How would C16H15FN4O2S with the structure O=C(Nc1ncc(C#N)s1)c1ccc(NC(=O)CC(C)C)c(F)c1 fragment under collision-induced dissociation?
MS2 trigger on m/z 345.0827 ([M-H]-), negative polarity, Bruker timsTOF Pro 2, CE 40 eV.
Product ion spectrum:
peak_mz	122.9897	123.9974	345.0815	96.9866	262.0990	90.0100	95.9786	255.0590
relative abundance	100	77	27	23	17	15	15	11
Ion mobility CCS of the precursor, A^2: 186.2
